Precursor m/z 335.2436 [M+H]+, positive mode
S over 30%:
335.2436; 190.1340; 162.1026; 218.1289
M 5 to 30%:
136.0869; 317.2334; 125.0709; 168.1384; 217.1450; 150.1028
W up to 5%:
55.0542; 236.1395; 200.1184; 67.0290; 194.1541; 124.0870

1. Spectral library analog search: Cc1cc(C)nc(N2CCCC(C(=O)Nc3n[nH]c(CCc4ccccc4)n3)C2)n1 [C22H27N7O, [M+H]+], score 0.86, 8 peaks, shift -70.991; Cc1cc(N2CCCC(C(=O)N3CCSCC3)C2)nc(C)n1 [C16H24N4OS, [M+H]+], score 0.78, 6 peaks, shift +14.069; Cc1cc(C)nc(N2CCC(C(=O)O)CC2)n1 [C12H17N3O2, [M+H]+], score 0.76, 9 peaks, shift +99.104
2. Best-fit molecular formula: C18H30N4O2
3. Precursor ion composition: C18H31N4O2+
4. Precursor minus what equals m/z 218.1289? C6H15NO
5. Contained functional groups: amide, alcohol, piperidine, pyrimidine
6. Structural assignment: n1c(C)cc(C)nc1N1CCCC(C(=O)NC(CO)C(C)CC)C1
7. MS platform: Orbitrap ID-X, MSn scans merged into one pseudo-MS2
8. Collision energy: NCE 20/40/45/60 merged
